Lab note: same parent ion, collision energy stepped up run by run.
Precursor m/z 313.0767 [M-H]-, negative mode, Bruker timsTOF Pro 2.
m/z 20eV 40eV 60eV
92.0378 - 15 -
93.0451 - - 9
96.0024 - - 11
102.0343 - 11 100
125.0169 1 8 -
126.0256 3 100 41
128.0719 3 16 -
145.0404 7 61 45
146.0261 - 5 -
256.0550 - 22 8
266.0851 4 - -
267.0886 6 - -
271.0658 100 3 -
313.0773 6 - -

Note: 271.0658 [C13H11N4OS-] is the top peak at low CE, replaced by 102.0343 [C7H4N-] once the energy is high.
fragments	271.0658 C13H11N4OS-, 145.0404 C8H5N2O-, 126.0256 C5H6N2S-, 102.0343 C7H4N-, 96.0024 C5H4S-
formula	C15H14N4O2S
smiles	Cc1nnc(-c2ccccc2C(=O)Nc2nc(C)c(C)s2)o1
